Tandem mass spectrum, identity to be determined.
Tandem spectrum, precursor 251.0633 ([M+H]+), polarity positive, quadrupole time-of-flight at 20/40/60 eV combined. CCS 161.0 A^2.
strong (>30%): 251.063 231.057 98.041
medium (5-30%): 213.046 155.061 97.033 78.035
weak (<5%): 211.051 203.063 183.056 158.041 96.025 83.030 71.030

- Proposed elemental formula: C12H8F2N2O2
- Enter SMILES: O=C(Nc1cc(O)cc(F)c1)c1ccncc1F
